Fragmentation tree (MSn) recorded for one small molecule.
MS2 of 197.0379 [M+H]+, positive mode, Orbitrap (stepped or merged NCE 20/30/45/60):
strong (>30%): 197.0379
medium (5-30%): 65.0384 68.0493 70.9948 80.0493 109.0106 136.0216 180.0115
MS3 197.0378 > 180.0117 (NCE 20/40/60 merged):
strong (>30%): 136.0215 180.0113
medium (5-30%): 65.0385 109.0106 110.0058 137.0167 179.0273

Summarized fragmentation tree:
C8H9N2O2S+ -(H3N)-> C8H6NO2S+
Identify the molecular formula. C8H8N2O2S. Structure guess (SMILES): Cc1nn(C)c2sc(C(=O)O)cc12.
